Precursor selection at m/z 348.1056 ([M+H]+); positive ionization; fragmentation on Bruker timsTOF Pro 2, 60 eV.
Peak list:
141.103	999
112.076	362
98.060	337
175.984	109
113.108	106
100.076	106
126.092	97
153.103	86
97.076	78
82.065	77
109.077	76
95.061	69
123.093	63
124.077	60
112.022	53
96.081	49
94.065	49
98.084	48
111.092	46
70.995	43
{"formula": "C13H21N3O4S2", "groups": "alcohol, tertiary amine, sulfonamide, piperazine, morpholine, thiazole", "smiles": "Cc1nc(C)c(S(=O)(=O)N2CCN3CCOCC3(CO)C2)s1"}
